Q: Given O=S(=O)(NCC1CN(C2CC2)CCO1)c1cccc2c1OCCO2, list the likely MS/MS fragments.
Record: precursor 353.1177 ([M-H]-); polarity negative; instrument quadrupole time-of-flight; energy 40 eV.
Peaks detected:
    m/z (Th)    INTENSITY   assignment
    135.0454        100.0      C8H7O2-
    214.0177         32.9    C8H8NO4S-
    199.0062         19.7     C8H7O4S-
    171.9842         16.1
    109.0288          9.7      C6H5O2-
    108.0236          8.0
    134.0422          6.2
    353.1143          5.2 C16H21N2O5S-
     91.0321          4.0
    131.0508          4.0
    155.9878          3.5     C6H4O3S-
    162.0575          3.4
    134.0350          3.2
    191.0484          3.2  C6H11N2O3S-
    208.0210          2.7
    123.0088          2.4
    162.0694          2.3
    297.0538          2.2 C12H13N2O5S-
